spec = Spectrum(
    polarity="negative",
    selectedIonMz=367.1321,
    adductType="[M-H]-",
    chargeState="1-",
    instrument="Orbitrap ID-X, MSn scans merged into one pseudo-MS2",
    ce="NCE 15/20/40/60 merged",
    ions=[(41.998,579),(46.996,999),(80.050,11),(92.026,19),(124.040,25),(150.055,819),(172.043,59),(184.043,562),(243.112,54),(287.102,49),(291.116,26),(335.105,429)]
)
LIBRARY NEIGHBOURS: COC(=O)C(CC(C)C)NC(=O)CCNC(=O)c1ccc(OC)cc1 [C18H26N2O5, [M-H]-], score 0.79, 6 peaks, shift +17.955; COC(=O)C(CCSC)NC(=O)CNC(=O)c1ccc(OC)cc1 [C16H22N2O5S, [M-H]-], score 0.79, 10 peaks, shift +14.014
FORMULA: C17H24N2O5S
FRAGMENTS: 335.105 C16H19N2O4S-, 184.043 C8H10NO2S-, 150.055 C8H8NO2-, 46.996 CH3S-, 41.998 CNO-
NEUTRAL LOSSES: CH4O (methanol) to 335.105
DIAGNOSTIC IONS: 41.998 = cyanate
GROUPS: ester; amide; methoxy; thioether; benzene ring
SMILES: COC(=O)C(CCSC)NC(=O)CCNC(=O)c1cccc(OC)c1
